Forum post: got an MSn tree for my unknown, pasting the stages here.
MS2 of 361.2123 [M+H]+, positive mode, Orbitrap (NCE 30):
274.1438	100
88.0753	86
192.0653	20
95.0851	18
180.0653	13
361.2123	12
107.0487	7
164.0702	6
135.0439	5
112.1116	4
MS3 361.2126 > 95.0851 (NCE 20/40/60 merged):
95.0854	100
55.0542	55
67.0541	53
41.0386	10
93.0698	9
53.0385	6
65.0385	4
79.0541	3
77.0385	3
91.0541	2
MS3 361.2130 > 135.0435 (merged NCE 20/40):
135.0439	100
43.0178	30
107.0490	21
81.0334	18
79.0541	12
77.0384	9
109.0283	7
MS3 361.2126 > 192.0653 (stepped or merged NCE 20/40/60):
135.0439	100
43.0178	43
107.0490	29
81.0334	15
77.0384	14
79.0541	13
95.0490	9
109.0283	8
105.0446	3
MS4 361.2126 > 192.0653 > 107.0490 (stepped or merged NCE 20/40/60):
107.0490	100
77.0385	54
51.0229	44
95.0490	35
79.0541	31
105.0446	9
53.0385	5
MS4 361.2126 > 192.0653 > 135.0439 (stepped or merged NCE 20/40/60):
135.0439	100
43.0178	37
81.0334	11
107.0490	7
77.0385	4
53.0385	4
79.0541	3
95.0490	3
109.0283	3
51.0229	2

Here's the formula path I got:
C20H29N2O4+ -(C13H18N2O4)-> C7H11+
C20H29N2O4+ -(C12H22N2O2)-> C8H7O2+
C20H29N2O4+ -(C10H19NO)-> C10H10NO3+ -(C3H3NO2)-> C7H7O+
C20H29N2O4+ -(C10H19NO)-> C10H10NO3+ -(C2H3NO)-> C8H7O2+
{"formula": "C20H28N2O4", "smiles": "C1COCCN1C1(CNC(=O)C2COc3ccccc3O2)CCCCC1", "name": "N-{[1-(morpholin-4-yl)cyclohexyl]methyl}-2,3-dihydro-1,4-benzodioxine-2-carboxamide"}
